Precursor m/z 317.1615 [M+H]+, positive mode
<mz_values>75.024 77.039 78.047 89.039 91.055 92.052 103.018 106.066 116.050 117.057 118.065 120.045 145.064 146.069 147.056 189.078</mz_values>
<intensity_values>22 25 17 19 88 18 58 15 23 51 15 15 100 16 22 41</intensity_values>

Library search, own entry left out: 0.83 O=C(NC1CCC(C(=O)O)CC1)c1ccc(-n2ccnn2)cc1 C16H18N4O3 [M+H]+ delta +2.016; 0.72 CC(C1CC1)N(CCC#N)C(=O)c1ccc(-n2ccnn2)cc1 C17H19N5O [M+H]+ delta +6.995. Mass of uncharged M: 316.1535. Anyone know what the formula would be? C16H20N4O3. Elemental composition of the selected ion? C16H21N4O3+. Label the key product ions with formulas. 189.078 C9H9N4O+; 103.018 C7H3O+; 91.055 C7H7+. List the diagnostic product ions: 77.039 = phenyl. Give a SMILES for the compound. CC(C)C(C)(CC(=O)O)NC(=O)c1ccc(-n2ccnn2)cc1. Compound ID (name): 3,4-dimethyl-3-{[4-(1H-1,2,3-triazol-1-yl)phenyl]formamido}pentanoic acid. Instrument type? Bruker timsTOF Pro 2. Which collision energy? 60 eV. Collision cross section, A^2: 187.7.
